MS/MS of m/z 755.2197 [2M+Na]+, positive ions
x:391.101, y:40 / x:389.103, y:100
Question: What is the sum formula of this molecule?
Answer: C18H20ClFN2O3
Question: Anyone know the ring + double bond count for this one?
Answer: 9
Question: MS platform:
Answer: Bruker timsTOF Pro 2
Question: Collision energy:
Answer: 60 eV
Question: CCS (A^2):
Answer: 259.4
